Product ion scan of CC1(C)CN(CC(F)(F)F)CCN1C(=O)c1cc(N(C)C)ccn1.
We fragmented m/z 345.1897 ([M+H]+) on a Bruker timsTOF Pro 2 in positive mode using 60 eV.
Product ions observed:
(79.0419 6)
(80.0493 4)
(81.0572 4)
(92.0496 5)
(93.0571 6)
(94.0651 8)
(95.0607 3)
(104.0495 2)
(105.0447 3)
(106.0527 13)
(119.0600 2)
(121.0763 100)
(148.0873 27)
(192.1137 9)
CCS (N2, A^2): 179.8
